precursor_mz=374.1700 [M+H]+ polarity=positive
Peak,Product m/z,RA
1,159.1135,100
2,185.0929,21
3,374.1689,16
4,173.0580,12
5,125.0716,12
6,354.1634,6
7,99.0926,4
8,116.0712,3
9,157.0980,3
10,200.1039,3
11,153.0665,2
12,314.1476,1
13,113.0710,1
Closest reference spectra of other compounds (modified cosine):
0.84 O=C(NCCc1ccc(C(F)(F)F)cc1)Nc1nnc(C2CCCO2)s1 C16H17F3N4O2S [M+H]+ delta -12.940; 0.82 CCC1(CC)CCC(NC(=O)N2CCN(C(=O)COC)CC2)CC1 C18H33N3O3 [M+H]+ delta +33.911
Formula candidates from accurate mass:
C20H24FN3OS (+0.8 ppm), C17H22F3N3O3 (+3.7 ppm), C25H21F2N (-4.0 ppm), C13H25F2N3O7 (-8.9 ppm), C11H28ClN7O3S (-9.5 ppm); 74 CHNOPSFCl formulas within 10 ppm
Neutral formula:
C17H22F3N3O3
Compound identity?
4-(2-methoxyacetyl)-N-{[2-methyl-4-(trifluoromethyl)phenyl]methyl}piperazine-1-carboxamide
Translate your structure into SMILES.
COCC(=O)N1CCN(C(=O)NCc2ccc(C(F)(F)F)cc2C)CC1
Which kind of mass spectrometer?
Bruker timsTOF Pro 2
Collision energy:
20 eV
Collision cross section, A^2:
173.7
